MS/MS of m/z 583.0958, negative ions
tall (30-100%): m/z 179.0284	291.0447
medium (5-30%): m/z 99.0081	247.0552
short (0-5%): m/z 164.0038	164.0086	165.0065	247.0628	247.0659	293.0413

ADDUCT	[2M-H]-
FORMULA	C13H12N2O4S
FRAGMENTS	291.0447 C13H11N2O4S-; 179.0284 C8H7N2OS-; 99.0081 C4H3O3-
GROUPS	carboxylic acid; lactam; methoxy; benzene ring; thiazole
SMILES	COc1ccc2nc(N3CC(C(=O)O)CC3=O)sc2c1
INSTRUMENT	Bruker timsTOF Pro 2
COLLISION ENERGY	20/40/60 eV combined
CCS	231.6
